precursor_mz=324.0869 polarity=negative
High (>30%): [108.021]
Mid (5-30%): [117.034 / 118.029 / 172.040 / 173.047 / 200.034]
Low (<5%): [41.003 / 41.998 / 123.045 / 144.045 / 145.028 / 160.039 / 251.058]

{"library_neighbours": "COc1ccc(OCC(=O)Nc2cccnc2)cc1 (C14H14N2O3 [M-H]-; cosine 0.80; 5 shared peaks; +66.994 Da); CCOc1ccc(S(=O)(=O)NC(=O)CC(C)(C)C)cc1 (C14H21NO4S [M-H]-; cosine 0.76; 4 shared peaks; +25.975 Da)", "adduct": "[M-H]-", "formula": "C18H15NO5", "precursor_ion": "C18H14NO5-", "smiles": "COc1ccc(OCC(=O)Nc2cc(=O)oc3ccccc23)cc1", "instrument": "Orbitrap ID-X", "collision_energy": "NCE 60"}
